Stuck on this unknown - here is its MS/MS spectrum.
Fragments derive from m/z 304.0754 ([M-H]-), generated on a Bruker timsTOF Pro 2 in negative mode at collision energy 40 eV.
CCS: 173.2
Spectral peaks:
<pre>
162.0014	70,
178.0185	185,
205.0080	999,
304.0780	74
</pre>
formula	C14H15N3O3S
smiles	COc1cc2nc(C)sc2cc1NC(=O)C1CCC(=O)N1
